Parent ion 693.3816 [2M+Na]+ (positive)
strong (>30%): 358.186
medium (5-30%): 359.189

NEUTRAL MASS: 335.1957
FORMULA: C16H25N5O3
FRAGMENTS: 358.186 C16H25N5NaO3+
INSTRUMENT: Bruker timsTOF Pro 2
COLLISION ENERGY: 40 eV
CCS: 267.8
